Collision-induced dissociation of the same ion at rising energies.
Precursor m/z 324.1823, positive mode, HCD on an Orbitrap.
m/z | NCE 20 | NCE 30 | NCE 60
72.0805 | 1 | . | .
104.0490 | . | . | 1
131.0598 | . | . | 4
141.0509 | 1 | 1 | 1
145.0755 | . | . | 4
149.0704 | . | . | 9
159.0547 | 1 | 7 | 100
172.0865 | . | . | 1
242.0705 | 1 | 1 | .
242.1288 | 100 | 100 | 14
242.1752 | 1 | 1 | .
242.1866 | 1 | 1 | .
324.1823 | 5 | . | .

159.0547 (C9H7N2O+) becomes the base peak at high energy, while 242.1288 (C14H16N3O+) holds that role at low energy.
Adduct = [M+H]+
Fragments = 242.1288 C14H16N3O+, 159.0547 C9H7N2O+
Formula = C18H21N5O
Smiles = Cc1nccn1CC1CCCN1C(=O)c1ccc2c(c1)ncn2C
